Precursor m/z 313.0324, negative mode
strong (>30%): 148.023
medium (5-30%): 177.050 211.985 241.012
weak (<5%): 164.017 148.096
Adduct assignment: [M-H]-. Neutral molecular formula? C12H14N2O4S2. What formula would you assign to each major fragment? 241.012 C9H9N2O2S2-, 211.985 C8H6NO2S2-, 148.023 C8H6NS-. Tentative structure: O=S(=O)(c1ccc2nc(C)sc2c1)N(C)C(C)C(=O)O. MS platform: Bruker timsTOF Pro 2. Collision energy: 40 eV. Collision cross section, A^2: 170.8.
